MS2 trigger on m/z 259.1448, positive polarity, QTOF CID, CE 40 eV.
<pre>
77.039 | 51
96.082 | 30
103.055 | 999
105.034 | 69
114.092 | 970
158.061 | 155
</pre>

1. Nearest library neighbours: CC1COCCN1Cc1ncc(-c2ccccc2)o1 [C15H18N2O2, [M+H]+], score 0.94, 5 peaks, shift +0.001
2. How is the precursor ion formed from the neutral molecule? [M+H]+
3. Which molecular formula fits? C15H18N2O2
4. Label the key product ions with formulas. 158.061 C10H8NO+; 114.092 C6H12NO+; 77.039 C6H5+
5. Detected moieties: alcohol, tertiary amine, benzene ring, piperidine
6. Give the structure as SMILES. OC1CCN(Cc2ncc(-c3ccccc3)o2)CC1
7. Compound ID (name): 1-[(5-phenyl-1,3-oxazol-2-yl)methyl]piperidin-4-ol
